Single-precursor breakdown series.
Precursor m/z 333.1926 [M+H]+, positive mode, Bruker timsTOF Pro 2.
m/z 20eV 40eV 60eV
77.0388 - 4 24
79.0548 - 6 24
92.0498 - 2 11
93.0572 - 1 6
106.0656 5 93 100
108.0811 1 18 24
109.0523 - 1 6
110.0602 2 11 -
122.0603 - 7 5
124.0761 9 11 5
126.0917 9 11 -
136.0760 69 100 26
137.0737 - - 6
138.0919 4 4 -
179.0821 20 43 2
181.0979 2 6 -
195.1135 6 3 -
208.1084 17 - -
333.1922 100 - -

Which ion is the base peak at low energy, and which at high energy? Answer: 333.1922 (C17H25N4O3+) and 106.0656 (C7H8N+), respectively.
Note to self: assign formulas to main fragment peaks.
208.1084 C10H14N3O2+; 179.0821 C9H11N2O2+; 136.0760 C8H10NO+; 126.0917 C7H12NO+; 124.0761 C7H10NO+; 110.0602 C6H8NO+; 108.0811 C7H10N+; 106.0656 C7H8N+
Neutral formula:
C17H24N4O3
Inferred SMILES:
CCc1noc(CC)c1CNC(=O)NCc1ccc(C)nc1OC
